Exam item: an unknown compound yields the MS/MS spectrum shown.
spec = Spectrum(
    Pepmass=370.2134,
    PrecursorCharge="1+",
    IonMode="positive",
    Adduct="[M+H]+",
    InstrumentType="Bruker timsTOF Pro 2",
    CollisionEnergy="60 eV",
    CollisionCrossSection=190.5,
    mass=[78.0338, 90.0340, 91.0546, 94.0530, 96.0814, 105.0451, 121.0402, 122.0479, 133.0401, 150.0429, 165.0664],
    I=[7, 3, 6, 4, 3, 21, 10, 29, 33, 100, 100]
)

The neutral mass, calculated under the [M+H]+ assumption, is 370.2134 - 1.0073 = 369.2061 Da.
Note: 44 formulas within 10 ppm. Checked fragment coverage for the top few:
C18H28FN3O4 -0.7 ppm, 100%
C21H27N3O3 +2.4 ppm, 100%
C15H28N7O2P +5.2 ppm, 100%
Parsimony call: C21H27N3O3 (+2.4 ppm, RDBE 10) beats C18H28FN3O4, which covers the fragments equally but needs more heteroatom kinds.
With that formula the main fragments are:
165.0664 C8H9N2O2+, loss of C13H19NO
150.0429 C7H6N2O2+, loss of C14H22NO
133.0401 C7H5N2O+, loss of C14H23NO2
122.0479 C6H6N2O+, loss of C15H22NO2
121.0402 C6H5N2O+, loss of C15H23NO2
105.0451 C6H5N2+, loss of C15H23NO3
94.0530 C5H6N2+, loss of C16H22NO3
91.0546 C7H7+, loss of C14H21N3O3; benzyl/tropylium
78.0338 C5H4N+, loss of C16H24N2O3
Annotated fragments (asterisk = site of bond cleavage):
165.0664 *C(=O)Nc1ccc(OC)nc1C
133.0401 *C(=O)Nc1ccc(*)nc1C
105.0451 *Nc1ccc(*)nc1C
91.0546 *Cc1ccccc1
So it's c1(NC(=O)N2CCCC(CO)(Cc3ccccc3)C2)ccc(OC)nc1C, which fits C21H27N3O3.
